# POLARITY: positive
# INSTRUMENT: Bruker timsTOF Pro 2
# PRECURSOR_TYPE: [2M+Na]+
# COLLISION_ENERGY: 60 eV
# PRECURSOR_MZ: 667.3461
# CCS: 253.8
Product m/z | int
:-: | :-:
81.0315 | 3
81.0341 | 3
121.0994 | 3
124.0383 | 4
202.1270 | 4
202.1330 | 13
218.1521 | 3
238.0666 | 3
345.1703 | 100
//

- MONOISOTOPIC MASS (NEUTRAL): 322.1794
- Assigned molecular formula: C19H22N4O
- Fragmentation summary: 81.0341 C5H5O+
- 2D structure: Cc1cc(C)n(CC2CCCN2C(=O)c2cc3ccccc3[nH]2)n1
